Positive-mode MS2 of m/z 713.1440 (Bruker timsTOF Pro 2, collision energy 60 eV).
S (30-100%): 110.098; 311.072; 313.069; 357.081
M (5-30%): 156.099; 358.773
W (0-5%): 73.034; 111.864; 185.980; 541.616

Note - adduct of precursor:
[2M+H]+
Neutral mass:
356.0694
Identify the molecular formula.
C16H18Cl2N2O3
Translate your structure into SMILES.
CC1(C(=O)O)CCN(C2CCN(c3ccc(Cl)cc3Cl)C2=O)C1
Which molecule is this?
1'-(2,4-dichlorophenyl)-3-methyl-2'-oxo-[1,3'-bipyrrolidine]-3-carboxylic acid
